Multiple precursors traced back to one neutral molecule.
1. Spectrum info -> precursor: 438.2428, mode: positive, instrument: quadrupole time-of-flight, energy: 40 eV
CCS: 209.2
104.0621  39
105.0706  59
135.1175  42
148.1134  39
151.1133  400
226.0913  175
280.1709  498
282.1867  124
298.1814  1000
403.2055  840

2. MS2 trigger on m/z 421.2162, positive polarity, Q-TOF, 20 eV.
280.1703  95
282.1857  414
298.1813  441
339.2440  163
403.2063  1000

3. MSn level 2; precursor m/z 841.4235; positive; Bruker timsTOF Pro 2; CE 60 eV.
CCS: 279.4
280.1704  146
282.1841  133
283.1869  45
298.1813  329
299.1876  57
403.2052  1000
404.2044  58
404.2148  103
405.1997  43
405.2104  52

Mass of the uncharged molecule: 420.2090 from 438.2428 as [M+NH4]+; 420.2089 from 421.2162 as [M+H]+; 420.2081 from 841.4235 as [2M+H]+.
Formula: C22H32N2O4S
Fragments: from the [2M+H]+ precursor, 403.2052 C22H31N2O3S+, 298.1813 C19H24NO2+, 280.1704 C19H22NO+
Smiles: CC(C)NS(=O)(=O)Cc1ccc(CNC(=O)C23CC4CC(CC(O)(C4)C2)C3)cc1
Name: 3-hydroxy-N-[(4-{[(propan-2-yl)sulfamoyl]methyl}phenyl)methyl]adamantane-1-carboxamide
